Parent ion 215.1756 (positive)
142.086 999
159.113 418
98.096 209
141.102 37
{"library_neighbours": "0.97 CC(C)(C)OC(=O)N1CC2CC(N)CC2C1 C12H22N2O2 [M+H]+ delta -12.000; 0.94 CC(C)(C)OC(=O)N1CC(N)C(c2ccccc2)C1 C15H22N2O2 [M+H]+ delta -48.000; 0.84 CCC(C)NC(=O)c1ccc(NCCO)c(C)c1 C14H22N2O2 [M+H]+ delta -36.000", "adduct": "[M+H]+", "candidate_formulas": "C11H22N2O2 (+0.9 ppm)", "formula": "C11H22N2O2", "rdbe": "2", "class": "Organoheterocyclic compounds / Piperidines", "smiles": "CC(C)(C)OC(=O)N1CCC(CN)CC1", "instrument": "Orbitrap ID-X", "collision_energy": "20% (normalized)"}
